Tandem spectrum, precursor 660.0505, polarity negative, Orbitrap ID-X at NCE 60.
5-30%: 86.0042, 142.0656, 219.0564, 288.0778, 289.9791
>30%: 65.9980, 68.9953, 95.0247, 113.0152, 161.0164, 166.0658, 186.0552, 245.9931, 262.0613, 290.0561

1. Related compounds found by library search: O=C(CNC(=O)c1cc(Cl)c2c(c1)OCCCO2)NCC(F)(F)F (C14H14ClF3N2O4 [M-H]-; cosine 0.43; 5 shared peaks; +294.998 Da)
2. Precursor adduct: [M+Cl]-
3. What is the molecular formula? C26H17ClF9N3O3
4. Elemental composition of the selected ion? C26H17Cl2F9N3O3-
5. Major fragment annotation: 166.0658 C12H8N-; 113.0152 C4H2FN2O-; 95.0247 C4H3N2O-; 68.9953 CF3-; 65.9980 C3NO-
6. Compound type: Naphthalenes / Naphthalenecarboxylic acids and derivatives
7. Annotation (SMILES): O=C(CNC(=O)c1ccc(C2=NOC(c3cc(Cl)cc(C(F)(F)F)c3)(C(F)(F)F)C2)c2ccccc12)NCC(F)(F)F
8. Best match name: Afoxolaner
